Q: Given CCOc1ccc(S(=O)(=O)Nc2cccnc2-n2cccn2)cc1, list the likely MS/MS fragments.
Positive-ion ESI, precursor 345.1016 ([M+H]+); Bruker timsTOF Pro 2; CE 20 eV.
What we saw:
Product m/z|RA (%)|label
121.066|6|C8H9O+
137.061|5|
149.072|5|
159.067|7|C8H7N4+
160.075|53|
185.027|100|C8H9O3S+
223.029|12|
345.103|28|C16H17N4O3S+
Collision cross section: 175.6
